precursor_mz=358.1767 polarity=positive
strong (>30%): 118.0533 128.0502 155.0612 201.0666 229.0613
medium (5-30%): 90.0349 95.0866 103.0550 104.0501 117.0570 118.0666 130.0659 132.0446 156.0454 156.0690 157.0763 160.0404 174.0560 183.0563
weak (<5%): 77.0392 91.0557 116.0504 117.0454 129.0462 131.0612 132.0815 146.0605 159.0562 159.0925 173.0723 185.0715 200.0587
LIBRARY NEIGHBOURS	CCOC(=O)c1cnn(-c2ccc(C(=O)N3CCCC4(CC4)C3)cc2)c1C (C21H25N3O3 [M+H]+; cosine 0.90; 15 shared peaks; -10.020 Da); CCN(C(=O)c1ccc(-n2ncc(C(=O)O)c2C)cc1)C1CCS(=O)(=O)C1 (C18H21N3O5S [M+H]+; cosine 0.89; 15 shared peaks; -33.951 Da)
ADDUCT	[M+H]+
FORMULA	C19H23N3O4
FRAGMENTS	229.0613 C12H9N2O3+; 201.0666 C11H9N2O2+; 156.0690 C10H8N2+; 155.0612 C10H7N2+; 128.0502 C9H6N+
RDBE	10
GROUPS	carboxylic acid; amide; alcohol; benzene ring; pyrazole
SMILES	c1nn(-c2ccc(C(=O)NCC3CCCCC3O)cc2)c(C)c1C(=O)O
INSTRUMENT	Bruker timsTOF Pro 2
COLLISION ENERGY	60 eV
CCS	196.0
